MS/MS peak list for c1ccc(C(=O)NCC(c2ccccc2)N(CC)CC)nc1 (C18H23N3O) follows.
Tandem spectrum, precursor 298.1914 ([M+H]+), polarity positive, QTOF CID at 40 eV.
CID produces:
strong (>30%): 78.034 106.029 207.092
medium (5-30%): 103.054 225.103
weak (<5%): 74.096 180.081
